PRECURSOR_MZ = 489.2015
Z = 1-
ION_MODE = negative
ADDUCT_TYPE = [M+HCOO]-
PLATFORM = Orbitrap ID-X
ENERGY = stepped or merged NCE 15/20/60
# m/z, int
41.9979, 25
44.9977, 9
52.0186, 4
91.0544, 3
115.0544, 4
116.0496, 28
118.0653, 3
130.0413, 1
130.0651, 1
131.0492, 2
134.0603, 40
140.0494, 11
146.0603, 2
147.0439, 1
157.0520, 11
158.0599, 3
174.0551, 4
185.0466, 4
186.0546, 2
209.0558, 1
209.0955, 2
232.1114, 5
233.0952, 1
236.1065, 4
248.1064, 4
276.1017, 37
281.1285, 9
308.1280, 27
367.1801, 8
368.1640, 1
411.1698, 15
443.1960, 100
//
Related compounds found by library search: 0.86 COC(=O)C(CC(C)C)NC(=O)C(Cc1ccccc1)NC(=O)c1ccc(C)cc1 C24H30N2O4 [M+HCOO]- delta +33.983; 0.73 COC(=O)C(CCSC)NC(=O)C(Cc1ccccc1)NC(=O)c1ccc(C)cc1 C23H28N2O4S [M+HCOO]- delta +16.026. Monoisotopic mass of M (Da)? 444.2049. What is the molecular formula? C27H28N2O4. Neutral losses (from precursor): CH2O2 (formic acid from the adduct) to 443.1960. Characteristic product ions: 41.9979 = cyanate. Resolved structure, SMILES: COC(=O)C(Cc1ccccc1)NC(=O)C(Cc1ccccc1)NC(=O)c1ccc(C)cc1.
